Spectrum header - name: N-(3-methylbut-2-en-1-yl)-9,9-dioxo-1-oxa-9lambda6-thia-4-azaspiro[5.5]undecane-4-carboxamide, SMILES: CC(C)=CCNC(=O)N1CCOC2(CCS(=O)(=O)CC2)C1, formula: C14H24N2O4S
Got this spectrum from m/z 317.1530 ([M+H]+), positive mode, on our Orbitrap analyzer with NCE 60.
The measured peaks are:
ms2 = [(41.038, 2, "C3H5+"), (42.034, 20, "C2H4N+"), (44.049, 11, "C2H6N+"), (65.038, 2, "C5H5+"), (69.070, 8, "C5H9+"), (70.028, 100, "C3H4NO+"), (79.054, 24, "C6H7+"), (80.062, 10, "C6H8+"), (81.070, 46, "C6H9+"), (88.039, 16, "C3H6NO2+"), (99.026, 3, "C5H7S+"), (122.060, 4, "C7H8NO+"), (145.032, 7, "C6H9O2S+"), (163.042, 24, "C6H11O3S+"), (166.086, 15, "C9H12NO2+"), (204.069, 3, "C8H14NO3S+"), (232.064, 2, "C9H14NO4S+")]
